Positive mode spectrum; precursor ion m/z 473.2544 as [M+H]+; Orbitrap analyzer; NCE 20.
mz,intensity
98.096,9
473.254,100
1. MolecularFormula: C28H32N4O3
2. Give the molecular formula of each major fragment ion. 98.096 C6H12N+
3. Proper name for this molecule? Pacritinib
4. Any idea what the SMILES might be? C1=CCOCc2cc(ccc2OCCN2CCCC2)Nc2nccc(n2)-c2cccc(c2)COC1
